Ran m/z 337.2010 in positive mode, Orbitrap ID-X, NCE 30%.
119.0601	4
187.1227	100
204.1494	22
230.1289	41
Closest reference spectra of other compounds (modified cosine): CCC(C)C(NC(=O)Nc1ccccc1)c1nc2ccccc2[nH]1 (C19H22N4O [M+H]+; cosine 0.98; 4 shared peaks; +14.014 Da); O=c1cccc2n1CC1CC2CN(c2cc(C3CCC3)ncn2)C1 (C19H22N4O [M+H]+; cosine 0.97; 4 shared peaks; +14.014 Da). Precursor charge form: [M+H]+. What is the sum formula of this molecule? C20H24N4O. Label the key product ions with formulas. 230.1289 C13H16N3O+, 204.1494 C12H18N3+, 187.1227 C12H15N2+. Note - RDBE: 11. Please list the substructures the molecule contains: urea; benzene ring; imidazole. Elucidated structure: CCC(C)C(NC(=O)NCc1ccccc1)c1nc2ccccc2[nH]1.
